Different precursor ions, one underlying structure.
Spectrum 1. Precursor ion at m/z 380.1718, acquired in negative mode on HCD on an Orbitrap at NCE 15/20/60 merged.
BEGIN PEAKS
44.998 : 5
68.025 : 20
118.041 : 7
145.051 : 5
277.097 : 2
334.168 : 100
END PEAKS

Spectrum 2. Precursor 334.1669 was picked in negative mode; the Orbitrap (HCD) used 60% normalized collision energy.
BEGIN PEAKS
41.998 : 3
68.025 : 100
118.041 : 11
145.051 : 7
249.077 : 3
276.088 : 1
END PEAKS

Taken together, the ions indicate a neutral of 335.1736 from 380.1718 as [M+HCOO]-; 335.1742 from 334.1669 as [M-H]-.
State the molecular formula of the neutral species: C19H21N5O
What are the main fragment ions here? from the [M-H]- precursor, 145.051 C7H5N4-, 68.025 C2H2N3-, 41.998 CNO-
Inferred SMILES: CC(C)(C)C(NC(=O)c1ccnc(-n2cncn2)c1)c1ccccc1
